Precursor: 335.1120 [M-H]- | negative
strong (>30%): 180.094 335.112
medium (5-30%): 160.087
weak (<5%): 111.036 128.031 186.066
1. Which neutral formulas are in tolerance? C16H23F3S2 (-0.2 ppm), C14H20N6S2 (+0.6 ppm), C16H15F3N4O (-1.5 ppm), C11H21N4O6P (-1.8 ppm), C11H18F2N6O2S (+3.8 ppm); 36 CHNOPSFCl formulas within 5 ppm
2. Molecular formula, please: C16H15F3N4O
3. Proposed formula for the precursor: C16H14F3N4O-
4. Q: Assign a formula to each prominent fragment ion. 180.094 C9H11FN3-, 160.087 C9H10N3-, 128.031 C6H4F2N-, 111.036 C5H4FN2-
5. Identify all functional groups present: urea; benzene ring; pyridine; piperazine; aryl fluoride
6. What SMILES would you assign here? O=C(Nc1cc(F)cc(F)c1)N1CCN(c2ncccc2F)CC1
7. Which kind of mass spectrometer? Orbitrap ID-X
8. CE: NCE 20
